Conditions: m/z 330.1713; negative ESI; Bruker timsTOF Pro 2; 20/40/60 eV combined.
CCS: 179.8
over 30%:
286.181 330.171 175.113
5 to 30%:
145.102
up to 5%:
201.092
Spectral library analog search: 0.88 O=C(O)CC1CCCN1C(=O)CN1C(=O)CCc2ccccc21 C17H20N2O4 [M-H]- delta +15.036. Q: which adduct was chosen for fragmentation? [M-H]-. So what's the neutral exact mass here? 331.1784. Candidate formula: C19H25NO4. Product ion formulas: 286.181 C18H24NO2-; 175.113 C12H15O-; 145.102 C11H13-. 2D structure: Cc1ccccc1C1(C(=O)N2CCCC2CC(=O)O)CCOCC1.
